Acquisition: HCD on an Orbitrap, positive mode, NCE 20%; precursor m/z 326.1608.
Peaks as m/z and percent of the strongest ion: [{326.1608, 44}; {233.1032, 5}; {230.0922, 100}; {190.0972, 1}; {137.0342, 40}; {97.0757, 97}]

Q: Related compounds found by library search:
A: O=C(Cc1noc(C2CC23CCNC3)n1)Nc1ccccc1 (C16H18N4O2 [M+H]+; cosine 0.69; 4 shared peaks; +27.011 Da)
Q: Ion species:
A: [M+H]+
Q: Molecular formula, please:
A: C17H19N5O2
Q: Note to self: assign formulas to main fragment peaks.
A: 233.1032 C11H13N4O2+, 230.0922 C12H12N3O2+, 137.0342 C6H5N2O2+, 97.0757 C5H9N2+
Q: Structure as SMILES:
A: CC1=C(C(=O)Nc2ccccc2)C(c2cn(C)nc2C)NC(=O)N1
